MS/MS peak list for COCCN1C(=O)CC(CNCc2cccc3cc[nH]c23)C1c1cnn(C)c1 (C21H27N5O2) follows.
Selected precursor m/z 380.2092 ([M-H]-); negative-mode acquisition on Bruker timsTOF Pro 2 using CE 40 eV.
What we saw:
HIGH, >30%: 145.077	157.077	380.210. MID, 5-30%: 116.050	121.078	129.058	130.067	143.061	169.099	211.087	222.124. LOW, <5%: 81.046.
